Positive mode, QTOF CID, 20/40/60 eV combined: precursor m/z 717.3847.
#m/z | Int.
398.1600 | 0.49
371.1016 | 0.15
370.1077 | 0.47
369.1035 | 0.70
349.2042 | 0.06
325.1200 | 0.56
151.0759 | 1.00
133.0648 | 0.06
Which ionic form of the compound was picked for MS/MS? [2M+H]+. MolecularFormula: C20H26N2O4. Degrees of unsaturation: 9. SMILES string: COc1ccc(COC(=O)c2cc(C3CC3)n(C(C)(C)C)n2)cc1OC.
